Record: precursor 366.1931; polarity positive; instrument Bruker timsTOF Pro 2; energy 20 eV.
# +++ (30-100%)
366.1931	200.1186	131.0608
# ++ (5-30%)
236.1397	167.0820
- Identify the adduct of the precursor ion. [M+H]+
- Monoisotopic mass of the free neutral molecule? 365.1852
- Candidate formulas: C17H32FNO2S2 (-0.1 ppm), C17H24FN5O3 (-1.4 ppm), C20H23N5O2 (+1.8 ppm), C13H28FN7S2 (+7.3 ppm), C11H26F3N5O5 (-7.6 ppm); 41 CHNOPSFCl formulas within 10 ppm
- Formula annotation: C20H23N5O2
- Which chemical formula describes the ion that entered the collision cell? C20H24N5O2+
- Give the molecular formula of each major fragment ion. 236.1397 C12H18N3O2+; 200.1186 C12H14N3+; 131.0608 C8H7N2+
- What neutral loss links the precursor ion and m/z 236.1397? C8H6N2
- What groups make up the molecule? amide, tertiary amine, benzene ring, pyridine, pyrrolidine, pyrazole
- Annotated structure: CC(=O)NCc1cc(OC2CCN(Cc3cccc4cn[nH]c34)C2)ccn1
- What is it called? N-{[4-({1-[(1H-indazol-7-yl)methyl]pyrrolidin-3-yl}oxy)pyridin-2-yl]methyl}acetamide
